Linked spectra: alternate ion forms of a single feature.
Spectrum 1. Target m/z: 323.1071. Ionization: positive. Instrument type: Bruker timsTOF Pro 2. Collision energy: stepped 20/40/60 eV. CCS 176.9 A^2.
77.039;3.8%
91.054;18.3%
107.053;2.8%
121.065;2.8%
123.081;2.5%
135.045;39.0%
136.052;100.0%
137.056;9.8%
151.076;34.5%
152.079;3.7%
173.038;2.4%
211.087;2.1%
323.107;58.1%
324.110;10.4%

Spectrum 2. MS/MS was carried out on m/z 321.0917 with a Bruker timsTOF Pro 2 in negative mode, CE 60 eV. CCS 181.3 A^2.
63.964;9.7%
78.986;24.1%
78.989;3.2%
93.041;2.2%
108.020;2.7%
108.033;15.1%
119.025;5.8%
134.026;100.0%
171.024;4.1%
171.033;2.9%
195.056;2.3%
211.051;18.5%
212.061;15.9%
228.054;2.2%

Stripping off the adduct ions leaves 322.0998 from 323.1071 as [M+H]+, 322.0990 from 321.0917 as [M-H]-.
1. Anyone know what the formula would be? C15H18N2O4S
2. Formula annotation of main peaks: from the [M+H]+ precursor, 151.076 C9H11O2+, 136.052 C8H8O2+, 135.045 C8H7O2+, 91.054 C7H7+, 77.039 C6H5+
3. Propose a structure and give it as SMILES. c1(OC)cccc(CNc2ccc(S(C)(=O)=O)nc2)c1OC
